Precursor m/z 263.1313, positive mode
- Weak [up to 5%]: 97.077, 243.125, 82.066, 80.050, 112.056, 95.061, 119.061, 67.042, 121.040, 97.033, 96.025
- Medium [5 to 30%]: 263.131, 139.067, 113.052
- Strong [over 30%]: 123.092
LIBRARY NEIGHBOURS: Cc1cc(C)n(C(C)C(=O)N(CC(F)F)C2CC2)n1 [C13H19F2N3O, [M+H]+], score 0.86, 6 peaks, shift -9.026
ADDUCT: [M+H]+
NEUTRAL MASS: 262.1230
CANDIDATE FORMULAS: C10H16F2N4O2 (-0.4 ppm), C13H15FN4O (+3.9 ppm), C13H18N4S (-4.6 ppm), C7H17F3N4O3 (-4.8 ppm); 15 CHNOPSFCl formulas within 10 ppm
FORMULA: C13H15FN4O
PRECURSOR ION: C13H16FN4O+
SMILES: Cc1cc(C)n(C(C)C(=O)Nc2ccncc2F)n1
INSTRUMENT: Bruker timsTOF Pro 2
COLLISION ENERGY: stepped 20/40/60 eV
